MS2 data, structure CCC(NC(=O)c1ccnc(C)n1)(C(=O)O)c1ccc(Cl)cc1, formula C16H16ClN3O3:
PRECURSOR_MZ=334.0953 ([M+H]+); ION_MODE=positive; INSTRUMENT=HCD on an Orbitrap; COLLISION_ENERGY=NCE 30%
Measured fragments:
+++ [above 30% of base peak]: 138.0661; 141.0101; 169.0416
++ [5-30%]: 57.0334; 123.0551; 125.0151; 151.0308; 168.0576
